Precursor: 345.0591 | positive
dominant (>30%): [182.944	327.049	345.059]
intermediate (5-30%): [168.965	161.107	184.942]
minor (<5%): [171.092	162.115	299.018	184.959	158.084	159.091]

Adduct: [M+H]+
Formula: C17H17BrN2O
Fragments: 327.049 C17H16BrN2+, 182.944 C7H4BrO+, 161.107 C10H13N2+
Smiles: O=C(Nc1ccccc1N1CCCC1)c1ccccc1Br
Instrument: Orbitrap ID-X
Collision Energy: 30% (normalized)
